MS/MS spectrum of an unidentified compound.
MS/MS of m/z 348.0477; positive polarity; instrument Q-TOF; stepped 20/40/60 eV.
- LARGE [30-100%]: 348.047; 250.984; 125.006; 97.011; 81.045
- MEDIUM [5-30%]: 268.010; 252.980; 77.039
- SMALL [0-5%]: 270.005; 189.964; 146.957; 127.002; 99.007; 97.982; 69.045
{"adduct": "[M+H]+", "neutral_mass": "347.0398", "fragments": "268.010 C11H10NO3S2+; 250.984 C11H7O3S2+; 125.006 C6H5OS+; 97.011 C5H5S+; 81.045 C4H5N2+", "formula": "C15H13N3O3S2", "smiles": "O=C(NCc1ncc[nH]1)c1ccc(S(=O)(=O)c2ccccc2)s1"}
